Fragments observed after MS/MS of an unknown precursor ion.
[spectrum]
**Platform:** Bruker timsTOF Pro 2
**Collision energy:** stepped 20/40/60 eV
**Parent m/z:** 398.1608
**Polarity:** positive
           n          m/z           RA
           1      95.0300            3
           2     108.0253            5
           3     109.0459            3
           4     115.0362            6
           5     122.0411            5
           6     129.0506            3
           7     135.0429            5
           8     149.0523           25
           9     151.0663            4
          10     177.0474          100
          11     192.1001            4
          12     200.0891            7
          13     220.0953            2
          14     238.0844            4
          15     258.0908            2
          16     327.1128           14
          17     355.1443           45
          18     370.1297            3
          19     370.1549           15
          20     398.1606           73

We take [M+H]+, so the intact neutral weighs 398.1608 - 1.0073 = 397.1535 Da.
10 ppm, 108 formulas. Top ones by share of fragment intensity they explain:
C15H20F5N5O2 -0.5 ppm, 99%
C20H23ClF3N3 +0.7 ppm, 100%
C15H23N7O4S +0.8 ppm, 96%
C18H19F4N5O +2.4 ppm, 100%
C18H22F3N5S -3.2 ppm, 99%
Fragment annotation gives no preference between C18H19F4N5O and C20H23ClF3N3; C18H19F4N5O is the formula (+2.4 ppm, RDBE 10).
Main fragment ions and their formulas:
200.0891 C10H12F2NO+, loss of C8H8F2N4
192.1001 C9H13F3N+, loss of C9H7FN4O
135.0429 C6H6F3+, loss of C12H14FN5O
Q: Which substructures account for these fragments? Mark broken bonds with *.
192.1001 *N1CCC(C(F)(F)F)C2(CCC2)C1
135.0429 *C(C(F)(F)F)C1(*)CCC1
Correct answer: c1cc(C(=O)N2CCC(C(F)(F)F)C3(CCC3)C2)c(F)cc1-n1nnnc1C with formula C18H19F4N5O
